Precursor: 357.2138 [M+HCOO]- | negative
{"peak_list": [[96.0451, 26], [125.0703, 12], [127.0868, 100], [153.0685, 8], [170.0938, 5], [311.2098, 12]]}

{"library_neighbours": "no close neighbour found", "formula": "C15H28N4O3", "smiles": "CN1CC(NC(=O)NC(C)(C)CN2CCOCC2)CCC1=O", "instrument": "Bruker timsTOF Pro 2", "collision_energy": "40 eV", "ccs": "201.5"}
